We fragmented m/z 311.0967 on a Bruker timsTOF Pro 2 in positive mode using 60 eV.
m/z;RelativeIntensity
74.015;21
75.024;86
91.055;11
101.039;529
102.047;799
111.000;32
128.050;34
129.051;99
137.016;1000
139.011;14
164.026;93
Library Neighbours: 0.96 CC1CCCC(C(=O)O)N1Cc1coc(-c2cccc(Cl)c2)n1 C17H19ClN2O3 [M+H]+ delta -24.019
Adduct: [M+H]+
Candidate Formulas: C6H18ClF2N6O2P (+2.8 ppm), C15H16ClFN2O2 (+3.2 ppm), C15H19ClN2OS (-4.0 ppm); 60 CHNOPSFCl formulas within 10 ppm
Formula: C15H16ClFN2O2
Smiles: OCC1CC(F)CN1Cc1coc(-c2cccc(Cl)c2)n1
